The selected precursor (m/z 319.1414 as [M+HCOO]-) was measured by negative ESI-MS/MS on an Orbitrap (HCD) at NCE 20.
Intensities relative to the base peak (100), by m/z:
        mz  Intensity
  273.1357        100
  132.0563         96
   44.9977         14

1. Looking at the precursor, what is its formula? C15H19N4O4-
2. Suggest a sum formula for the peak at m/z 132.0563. C7H6N3-
3. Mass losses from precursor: CH2O2 (formic acid from the adduct) to 273.1357
4. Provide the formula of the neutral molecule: C14H18N4O2
5. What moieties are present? urea; pyridine; imidazole
6. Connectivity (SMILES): CC1(NC(=O)Nc2ccn3ccnc3c2)CCCOC1
